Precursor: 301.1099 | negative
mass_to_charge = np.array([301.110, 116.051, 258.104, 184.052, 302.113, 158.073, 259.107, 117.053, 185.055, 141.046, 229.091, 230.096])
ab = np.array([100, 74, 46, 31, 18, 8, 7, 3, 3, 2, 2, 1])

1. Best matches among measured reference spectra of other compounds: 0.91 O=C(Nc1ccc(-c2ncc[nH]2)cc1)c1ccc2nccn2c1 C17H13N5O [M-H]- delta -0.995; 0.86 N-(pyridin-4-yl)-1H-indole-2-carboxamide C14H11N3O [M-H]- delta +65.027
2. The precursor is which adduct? [M-H]-
3. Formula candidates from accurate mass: C18H14N4O (+1.4 ppm), C16H19N2O2P (-4.1 ppm), C8H20FN4O5P (+5.4 ppm), C9H22N2O7S (+8.0 ppm), C9H17F3N4O4 (-10.0 ppm); 41 CHNOPSFCl formulas within 10 ppm
4. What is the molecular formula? C18H14N4O
5. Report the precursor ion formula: C18H13N4O-
6. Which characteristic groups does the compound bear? amide; benzene ring; indole; pyrazole
7. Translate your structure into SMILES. [nH]1nccc1-c1cccc(NC(=O)c2cc3ccccc3[nH]2)c1
8. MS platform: Bruker timsTOF Pro 2
9. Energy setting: 20/40/60 eV combined
10. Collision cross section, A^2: 176.7
